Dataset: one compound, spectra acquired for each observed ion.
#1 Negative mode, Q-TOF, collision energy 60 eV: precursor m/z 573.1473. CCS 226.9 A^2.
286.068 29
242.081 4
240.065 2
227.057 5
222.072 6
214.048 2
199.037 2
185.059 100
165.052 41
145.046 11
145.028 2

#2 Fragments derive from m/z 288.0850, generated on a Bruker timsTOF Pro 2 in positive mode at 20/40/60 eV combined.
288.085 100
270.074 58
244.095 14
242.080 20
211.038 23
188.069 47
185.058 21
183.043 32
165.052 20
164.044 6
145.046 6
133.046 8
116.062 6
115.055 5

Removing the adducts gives 287.0773 from 573.1473 as [2M-H]-, 287.0777 from 288.0850 as [M+H]+.
formula	C13H12F3NO3
fragments	from the [M+H]+ precursor, 270.074 C13H11F3NO2+; 211.038 C11H6F3O+; 188.069 C11H10NO2+; 185.058 C10H8F3+; 183.043 C10H6F3+
smiles	CN1C(=O)CC(C(=O)O)C1c1ccc(C(F)(F)F)cc1
